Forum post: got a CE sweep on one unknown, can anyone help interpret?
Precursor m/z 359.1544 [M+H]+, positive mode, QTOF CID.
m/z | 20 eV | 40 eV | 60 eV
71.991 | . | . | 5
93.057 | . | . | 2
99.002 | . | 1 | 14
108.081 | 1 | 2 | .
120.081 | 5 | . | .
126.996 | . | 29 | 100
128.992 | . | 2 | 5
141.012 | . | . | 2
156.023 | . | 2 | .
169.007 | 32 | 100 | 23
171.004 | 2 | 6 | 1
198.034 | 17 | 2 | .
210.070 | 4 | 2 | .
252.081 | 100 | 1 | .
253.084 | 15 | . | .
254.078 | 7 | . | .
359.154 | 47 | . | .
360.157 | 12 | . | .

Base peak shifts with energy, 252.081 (C11H14N3O2S+) first, then 126.996 (C4H3N2OS+) at the top of the ramp.
Product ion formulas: 252.081 C11H14N3O2S+; 169.007 C6H5N2O2S+; 126.996 C4H3N2OS+; 99.002 C3H3N2S+
Which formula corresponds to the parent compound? C18H22N4O2S
SMILES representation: CC(=O)Nc1nc(C(=O)N2CCC(N(C)c3ccccc3)CC2)cs1
Known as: N-(4-{4-[methyl(phenyl)amino]piperidine-1-carbonyl}-1,3-thiazol-2-yl)acetamide
